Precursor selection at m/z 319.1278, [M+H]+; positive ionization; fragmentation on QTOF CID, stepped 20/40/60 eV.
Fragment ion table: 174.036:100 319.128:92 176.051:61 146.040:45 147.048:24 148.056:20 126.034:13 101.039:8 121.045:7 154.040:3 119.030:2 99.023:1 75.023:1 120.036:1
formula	C17H19FN2OS
smiles	CSCC1CCCN(C(=O)c2ccc(F)c3ccncc23)C1
